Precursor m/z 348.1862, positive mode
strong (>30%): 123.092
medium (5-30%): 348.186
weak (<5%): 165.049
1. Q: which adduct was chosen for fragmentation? [M+H]+
2. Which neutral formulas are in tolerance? C14H23F6N3 (-2.0 ppm), C17H25N5OS (+2.7 ppm), C16H29NO5S (+6.6 ppm), C14H21N9O2 (-8.3 ppm); 34 CHNOPSFCl formulas within 10 ppm
3. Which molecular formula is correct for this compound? C17H25N5OS
4. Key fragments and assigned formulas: 123.092 C7H11N2+
5. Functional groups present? amide, tertiary amine, pyrrolidine, pyrazole, thiazole
6. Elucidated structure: CCc1nn(C)cc1CN1CCC(NC(C)=O)(c2nc(C)cs2)C1
7. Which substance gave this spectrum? N-{1-[(3-ethyl-1-methyl-1H-pyrazol-4-yl)methyl]-3-(4-methyl-1,3-thiazol-2-yl)pyrrolidin-3-yl}acetamide
8. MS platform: Bruker timsTOF Pro 2
9. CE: 20 eV
10. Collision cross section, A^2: 186.0
